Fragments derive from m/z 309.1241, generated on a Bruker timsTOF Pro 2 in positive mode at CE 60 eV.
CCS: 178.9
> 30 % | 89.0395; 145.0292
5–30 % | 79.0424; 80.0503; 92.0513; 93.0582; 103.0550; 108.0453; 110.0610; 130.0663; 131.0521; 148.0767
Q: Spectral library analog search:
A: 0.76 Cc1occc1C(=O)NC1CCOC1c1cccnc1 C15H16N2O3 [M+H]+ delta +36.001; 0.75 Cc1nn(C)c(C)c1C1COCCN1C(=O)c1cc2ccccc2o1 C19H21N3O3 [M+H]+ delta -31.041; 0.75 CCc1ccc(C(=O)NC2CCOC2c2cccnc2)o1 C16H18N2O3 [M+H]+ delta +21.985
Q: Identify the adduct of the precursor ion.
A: [M+H]+
Q: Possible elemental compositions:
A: C7H19ClF2N6O3 (-2.3 ppm), C18H16N2O3 (+2.4 ppm), C10H21ClN6OS (-5.8 ppm), C18H16F4 (-6.5 ppm), C13H16F4N2O2 (+6.6 ppm); 43 CHNOPSFCl formulas within 10 ppm
Q: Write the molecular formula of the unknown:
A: C18H16N2O3
Q: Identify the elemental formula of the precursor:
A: C18H17N2O3+
Q: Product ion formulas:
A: 148.0767 C9H10NO+, 145.0292 C9H5O2+, 131.0521 C9H7O+, 130.0663 C9H8N+, 103.0550 C8H7+, 92.0513 C6H6N+, 89.0395 C7H5+, 80.0503 C5H6N+
Q: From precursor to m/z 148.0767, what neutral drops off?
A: C9H7NO2
Q: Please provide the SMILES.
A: C1(NC(=O)c2cc3ccccc3o2)CCOC1c1cccnc1
